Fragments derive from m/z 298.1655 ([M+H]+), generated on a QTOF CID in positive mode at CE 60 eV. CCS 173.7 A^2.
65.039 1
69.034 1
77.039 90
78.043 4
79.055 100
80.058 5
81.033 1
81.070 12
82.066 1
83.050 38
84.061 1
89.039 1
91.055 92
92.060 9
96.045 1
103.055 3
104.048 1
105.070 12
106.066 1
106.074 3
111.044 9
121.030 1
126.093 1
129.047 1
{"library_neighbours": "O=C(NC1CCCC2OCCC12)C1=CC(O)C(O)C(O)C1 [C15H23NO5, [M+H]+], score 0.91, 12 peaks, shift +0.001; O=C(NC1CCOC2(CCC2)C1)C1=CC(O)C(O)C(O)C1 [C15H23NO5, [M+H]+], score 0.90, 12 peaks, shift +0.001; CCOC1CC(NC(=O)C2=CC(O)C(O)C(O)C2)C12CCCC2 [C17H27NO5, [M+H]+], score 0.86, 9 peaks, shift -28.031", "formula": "C15H23NO5", "precursor_ion": "C15H24NO5+", "rdbe": "5", "smiles": "O=C(NC1CCOC(C2CC2)C1)C1=CC(O)C(O)C(O)C1"}
